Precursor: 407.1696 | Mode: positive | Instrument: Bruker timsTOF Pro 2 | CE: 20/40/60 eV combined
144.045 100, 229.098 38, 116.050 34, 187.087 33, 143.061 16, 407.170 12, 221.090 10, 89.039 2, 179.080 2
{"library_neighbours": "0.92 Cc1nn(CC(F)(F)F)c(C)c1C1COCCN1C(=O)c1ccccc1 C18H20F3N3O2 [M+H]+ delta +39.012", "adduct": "[M+H]+", "formula": "C20H21F3N4O2", "smiles": "Cc1nn(CC(F)(F)F)c(C)c1C1COCCN1C(=O)c1cccc2cc[nH]c12"}
